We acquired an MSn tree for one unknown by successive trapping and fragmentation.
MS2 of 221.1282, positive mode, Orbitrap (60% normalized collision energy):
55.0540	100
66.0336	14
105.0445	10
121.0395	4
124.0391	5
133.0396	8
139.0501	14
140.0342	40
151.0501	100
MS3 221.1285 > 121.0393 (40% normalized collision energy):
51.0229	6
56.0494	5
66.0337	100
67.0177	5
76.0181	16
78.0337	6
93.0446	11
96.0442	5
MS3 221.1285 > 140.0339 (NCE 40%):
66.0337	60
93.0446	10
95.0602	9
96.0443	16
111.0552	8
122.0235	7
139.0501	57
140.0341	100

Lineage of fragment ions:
C12H17N2O2+ -(C6H12O)-> C6H5N2O+
1. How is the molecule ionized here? [M+H]+
2. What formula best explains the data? C12H16N2O2
3. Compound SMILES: OC(=O)c1ccnc(N2CCCC2CC)c1
